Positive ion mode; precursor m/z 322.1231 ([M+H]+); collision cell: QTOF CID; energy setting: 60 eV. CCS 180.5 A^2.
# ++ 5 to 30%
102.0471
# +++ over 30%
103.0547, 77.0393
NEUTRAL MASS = 321.1147
PRECURSOR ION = C15H20N3O3S+
DIAGNOSTIC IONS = 77.0393 = phenyl
FORMULA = C15H19N3O3S
GROUPS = sulfonamide; benzene ring
SMILES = C=Cc1ccc(S(=O)(=O)Nc2nnc(CCC(C)C)o2)cc1
